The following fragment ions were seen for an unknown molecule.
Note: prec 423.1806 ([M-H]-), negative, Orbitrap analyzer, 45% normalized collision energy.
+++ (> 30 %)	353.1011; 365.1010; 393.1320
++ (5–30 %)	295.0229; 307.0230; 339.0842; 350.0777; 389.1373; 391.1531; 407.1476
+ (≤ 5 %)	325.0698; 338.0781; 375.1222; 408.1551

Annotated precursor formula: C25H27O6-
Which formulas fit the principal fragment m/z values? 408.1551 C24H24O6-; 407.1476 C24H23O6-; 393.1320 C23H21O6-; 391.1531 C24H23O5-; 389.1373 C24H21O5-; 375.1222 C23H19O5-; 353.1011 C20H17O6-; 339.0842 C19H15O6-
What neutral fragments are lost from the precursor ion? CH3 (a methyl radical) to 408.1551; CH4O (methanol) to 391.1531
Best-fit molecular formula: C25H28O6
Class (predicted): Benzopyrans / 1-benzopyrans
Compound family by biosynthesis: Shikimates and Phenylpropanoids > Xanthones > Plant xanthones
Key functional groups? phenol; methoxy; benzene ring; prenyl
Structure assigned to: beta-Mangostin
Give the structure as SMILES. COc1cc2oc3cc(O)c(OC)c(CC=C(C)C)c3c(=O)c2c(O)c1CC=C(C)C
